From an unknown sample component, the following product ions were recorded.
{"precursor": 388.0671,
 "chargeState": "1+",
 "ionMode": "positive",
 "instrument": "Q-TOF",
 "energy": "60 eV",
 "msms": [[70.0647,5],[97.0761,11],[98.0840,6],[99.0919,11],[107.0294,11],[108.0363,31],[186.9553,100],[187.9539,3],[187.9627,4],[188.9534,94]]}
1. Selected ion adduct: [M+H]+
2. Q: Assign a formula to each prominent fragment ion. 187.9627 C7H6BrF+, 186.9553 C7H5BrF+, 108.0363 C7H5F+, 107.0294 C7H4F+, 99.0919 C5H11N2+, 98.0840 C5H10N2+, 97.0761 C5H9N2+, 70.0647 C4H8N+
3. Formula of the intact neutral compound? C15H19BrFN3O3
4. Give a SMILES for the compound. O=C(O)CNC(=O)CN1CCN(Cc2ccc(Br)cc2F)CC1
